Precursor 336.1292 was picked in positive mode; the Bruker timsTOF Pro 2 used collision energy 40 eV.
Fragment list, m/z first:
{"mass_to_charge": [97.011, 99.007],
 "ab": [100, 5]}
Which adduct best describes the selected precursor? [M+H]+. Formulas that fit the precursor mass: C15H18FN5OS (+0.9 ppm), C12H22N3O6P (-8.1 ppm), C17H21NO4S (+8.3 ppm); 57 CHNOPSFCl formulas within 10 ppm. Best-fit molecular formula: C15H18FN5OS. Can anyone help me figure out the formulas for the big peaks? 97.011 C5H5S+. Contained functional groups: amide; tertiary amine; pyrrolidine; thiophene. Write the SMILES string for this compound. Nc1nccnc1C(=O)NCC1CC(F)CN1Cc1cccs1.
